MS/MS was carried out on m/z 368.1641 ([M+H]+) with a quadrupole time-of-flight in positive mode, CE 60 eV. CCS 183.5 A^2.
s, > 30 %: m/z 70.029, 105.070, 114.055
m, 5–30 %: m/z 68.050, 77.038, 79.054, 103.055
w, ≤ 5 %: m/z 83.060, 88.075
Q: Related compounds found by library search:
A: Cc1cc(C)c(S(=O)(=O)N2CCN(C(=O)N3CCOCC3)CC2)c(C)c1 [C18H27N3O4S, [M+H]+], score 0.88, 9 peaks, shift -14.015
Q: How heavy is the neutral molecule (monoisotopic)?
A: 367.1566
Q: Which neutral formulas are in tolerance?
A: C17H25N3O4S (+0.7 ppm), C14H23F6NO3 (-3.8 ppm), C19H23F2NO4 (-7.3 ppm); 71 CHNOPSFCl formulas within 10 ppm
Q: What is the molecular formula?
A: C17H25N3O4S
Q: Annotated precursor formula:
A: C17H26N3O4S+
Q: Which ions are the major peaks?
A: 114.055 C5H8NO2+, 105.070 C8H9+, 103.055 C8H7+, 77.038 C6H5+, 70.029 C3H4NO+
Q: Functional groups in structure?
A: sulfonamide; urea; benzene ring; piperazine; morpholine
Q: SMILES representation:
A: Cc1ccc(S(=O)(=O)N2CCN(C(=O)N3CCOCC3)CC2)c(C)c1
